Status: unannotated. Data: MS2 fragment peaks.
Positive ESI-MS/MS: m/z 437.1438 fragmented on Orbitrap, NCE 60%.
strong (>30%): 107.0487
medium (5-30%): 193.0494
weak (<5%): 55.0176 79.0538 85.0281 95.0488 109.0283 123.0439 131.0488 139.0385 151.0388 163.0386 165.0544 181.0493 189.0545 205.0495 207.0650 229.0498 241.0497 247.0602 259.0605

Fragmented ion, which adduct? [M+H]+. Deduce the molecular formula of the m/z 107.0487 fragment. C7H7O+. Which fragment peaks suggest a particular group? 107.0487 = hydroxybenzyl. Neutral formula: C21H24O10. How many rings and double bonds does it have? 10. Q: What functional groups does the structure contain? ketone; phenol; alcohol; benzene ring. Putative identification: Nothofagin. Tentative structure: c1cc(O)ccc1CCC(=O)c1c(O)cc(O)c(C2OC(CO)C(O)C(O)C2O)c1O.
